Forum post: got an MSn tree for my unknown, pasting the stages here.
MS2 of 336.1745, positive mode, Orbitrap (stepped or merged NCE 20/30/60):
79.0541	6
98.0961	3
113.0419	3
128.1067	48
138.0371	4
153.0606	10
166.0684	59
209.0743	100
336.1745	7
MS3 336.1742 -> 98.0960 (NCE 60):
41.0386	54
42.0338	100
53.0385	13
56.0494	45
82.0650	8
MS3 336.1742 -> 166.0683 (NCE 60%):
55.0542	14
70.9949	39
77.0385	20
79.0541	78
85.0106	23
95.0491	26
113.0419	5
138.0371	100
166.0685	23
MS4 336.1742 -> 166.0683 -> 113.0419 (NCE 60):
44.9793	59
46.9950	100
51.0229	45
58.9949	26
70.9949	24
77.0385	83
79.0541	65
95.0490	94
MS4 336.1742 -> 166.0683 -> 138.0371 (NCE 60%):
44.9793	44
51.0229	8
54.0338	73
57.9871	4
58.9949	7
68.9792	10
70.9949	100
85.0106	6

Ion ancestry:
C17H26N3O2S+ -(C11H14N2O2S)-> C6H12N+
C17H26N3O2S+ -(C8H14N2O2)-> C9H12NS+ -(C3H3N)-> C6H9S+
C17H26N3O2S+ -(C8H14N2O2)-> C9H12NS+ -(C2H4)-> C7H8NS+
Q: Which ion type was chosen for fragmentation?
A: [M+H]+
Q: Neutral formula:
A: C17H25N3O2S
Q: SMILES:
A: O=C(NCCc1nc2c(s1)CCCC2)N1CCC2(CCO2)CC1
